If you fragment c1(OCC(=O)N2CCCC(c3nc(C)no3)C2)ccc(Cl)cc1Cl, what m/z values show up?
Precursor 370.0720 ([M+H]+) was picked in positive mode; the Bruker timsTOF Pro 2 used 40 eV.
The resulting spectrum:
ion 80.0497: 54
ion 81.0574: 56
ion 82.0651: 53
ion 83.0729: 30
ion 97.0885: 43
ion 109.0526: 29
ion 111.0553: 32
ion 123.0684: 69
ion 139.0870: 32
ion 151.0868: 38
ion 166.0981: 100
ion 174.9714: 39
ion 180.1130: 29
